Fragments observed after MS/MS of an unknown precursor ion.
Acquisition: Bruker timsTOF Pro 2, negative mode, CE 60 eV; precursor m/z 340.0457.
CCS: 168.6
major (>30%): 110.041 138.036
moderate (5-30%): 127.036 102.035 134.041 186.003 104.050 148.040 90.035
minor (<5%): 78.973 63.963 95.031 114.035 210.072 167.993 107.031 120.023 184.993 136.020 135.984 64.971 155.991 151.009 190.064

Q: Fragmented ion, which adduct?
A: [M-H]-
Q: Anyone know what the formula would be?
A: C15H13F2NO4S
Q: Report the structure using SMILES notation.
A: O=C(O)c1cccc(CNS(=O)(=O)Cc2c(F)cccc2F)c1
